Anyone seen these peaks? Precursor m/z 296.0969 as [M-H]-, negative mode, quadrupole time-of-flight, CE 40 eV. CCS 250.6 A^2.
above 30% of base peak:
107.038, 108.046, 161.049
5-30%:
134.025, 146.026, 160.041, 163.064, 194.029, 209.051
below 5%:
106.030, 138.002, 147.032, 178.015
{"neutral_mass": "297.1035", "precursor_ion": "C14H18NO4S-", "fragments": "209.051 C10H11NO2S-; 163.064 C9H9NO2-; 161.049 C9H7NO2-; 108.046 C6H6NO-; 107.038 C6H5NO-", "formula": "C14H19NO4S", "rdbe": "6", "groups": "carboxylic acid, amide, thioether, benzene ring", "smiles": "CSC(C)C(=O)Nc1cc(C(=O)O)ccc1OC(C)C"}
